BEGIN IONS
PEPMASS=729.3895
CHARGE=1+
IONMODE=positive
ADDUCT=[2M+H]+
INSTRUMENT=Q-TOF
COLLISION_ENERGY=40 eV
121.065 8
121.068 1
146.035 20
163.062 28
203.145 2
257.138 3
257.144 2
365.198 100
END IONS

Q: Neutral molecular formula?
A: C21H24N4O2
Q: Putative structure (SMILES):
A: COc1ccc(C2(CNC(=O)c3cnn4cccnc34)CCCCC2)cc1
